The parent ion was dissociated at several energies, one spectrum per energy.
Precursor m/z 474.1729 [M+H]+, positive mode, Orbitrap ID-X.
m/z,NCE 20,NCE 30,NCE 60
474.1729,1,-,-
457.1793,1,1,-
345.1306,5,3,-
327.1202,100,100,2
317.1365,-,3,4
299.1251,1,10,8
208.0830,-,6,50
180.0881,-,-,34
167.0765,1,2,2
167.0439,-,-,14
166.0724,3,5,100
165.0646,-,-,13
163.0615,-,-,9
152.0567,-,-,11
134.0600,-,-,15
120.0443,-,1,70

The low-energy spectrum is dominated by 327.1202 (C15H15N6O3+), the high-energy spectrum by 166.0724 (C6H8N5O+).
For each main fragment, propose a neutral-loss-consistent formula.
327.1202 C15H15N6O3+; 208.0830 C8H10N5O2+; 180.0881 C7H10N5O+; 167.0439 C5H5N5O2+; 166.0724 C6H8N5O+; 165.0646 C6H7N5O+; 152.0567 C5H6N5O+; 134.0600 C8H8NO+
What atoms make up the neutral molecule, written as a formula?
C20H23N7O7
Natural-product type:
Alkaloids / Pseudoalkaloids
Structure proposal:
OC(=O)CCC(NC(=O)c1ccc(NCC2CNc3[nH]c(N)nc(=O)c3N2C=O)cc1)C(=O)O
Exam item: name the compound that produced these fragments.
Calcium levofolinate
